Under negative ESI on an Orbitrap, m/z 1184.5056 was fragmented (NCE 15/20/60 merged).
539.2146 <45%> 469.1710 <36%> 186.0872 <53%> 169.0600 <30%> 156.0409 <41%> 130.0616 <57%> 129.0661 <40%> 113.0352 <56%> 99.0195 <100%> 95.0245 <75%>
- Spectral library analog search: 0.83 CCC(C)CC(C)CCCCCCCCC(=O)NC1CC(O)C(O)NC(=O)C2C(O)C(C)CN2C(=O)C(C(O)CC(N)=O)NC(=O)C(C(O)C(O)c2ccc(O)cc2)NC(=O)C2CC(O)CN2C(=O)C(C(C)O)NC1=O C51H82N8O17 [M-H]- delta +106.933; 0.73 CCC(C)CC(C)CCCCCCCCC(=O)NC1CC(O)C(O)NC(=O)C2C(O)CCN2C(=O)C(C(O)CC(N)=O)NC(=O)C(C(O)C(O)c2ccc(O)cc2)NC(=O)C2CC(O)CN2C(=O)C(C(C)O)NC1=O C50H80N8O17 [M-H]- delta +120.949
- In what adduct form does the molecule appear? [M+HCOO]-
- exact_mass_neutral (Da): 1139.5063
- Which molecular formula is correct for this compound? C58H73N7O17
- Structure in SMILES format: Oc1ccc(C(O)C(O)C2NC(=O)C3CC(O)CN3C(=O)C(C(C)O)NC(=O)C(NC(=O)c3ccc(-c4ccc(-c5ccc(OCCCCC)cc5)cc4)cc3)CC(O)C(O)NC(=O)C3C(O)C(C)CN3C(=O)C(C(C)O)NC2=O)cc1
- Annotated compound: Anidulafungin
